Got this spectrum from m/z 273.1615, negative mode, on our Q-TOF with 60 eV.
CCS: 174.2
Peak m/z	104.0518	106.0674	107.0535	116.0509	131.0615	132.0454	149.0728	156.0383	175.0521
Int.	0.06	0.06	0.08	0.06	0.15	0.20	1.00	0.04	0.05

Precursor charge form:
[M-H]-
Formula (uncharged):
C16H22N2O2
MS2 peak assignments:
149.0728 C8H9N2O-; 132.0454 C8H6NO-; 131.0615 C8H7N2-
Connectivity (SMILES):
Cc1ccc(C(N)=O)cc1NC(=O)C1C(C)(C)C1(C)C
